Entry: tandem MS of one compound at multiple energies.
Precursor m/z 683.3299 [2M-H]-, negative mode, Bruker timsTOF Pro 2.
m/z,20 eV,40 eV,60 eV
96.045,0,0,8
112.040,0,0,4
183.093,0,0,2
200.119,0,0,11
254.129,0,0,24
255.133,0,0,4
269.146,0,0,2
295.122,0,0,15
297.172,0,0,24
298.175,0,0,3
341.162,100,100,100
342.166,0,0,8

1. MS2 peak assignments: 341.162 C18H21N4O3-, 297.172 C17H21N4O-, 295.122 C16H15N4O2-, 254.129 C15H16N3O-, 200.119 C12H14N3-
2. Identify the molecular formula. C18H22N4O3
3. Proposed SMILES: Cc1cc(C)cc(-n2nc(NC(=O)C3CCC(C(=O)O)N3)cc2C)c1
